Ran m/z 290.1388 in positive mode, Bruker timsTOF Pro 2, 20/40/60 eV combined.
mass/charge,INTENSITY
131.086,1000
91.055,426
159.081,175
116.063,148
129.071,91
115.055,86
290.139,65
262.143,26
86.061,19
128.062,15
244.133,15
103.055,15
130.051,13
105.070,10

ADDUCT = [M+H]+
FORMULA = C16H19NO4
SMILES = Cc1ccccc1C1(C(=O)N2CCOC(C(=O)O)C2)CC1
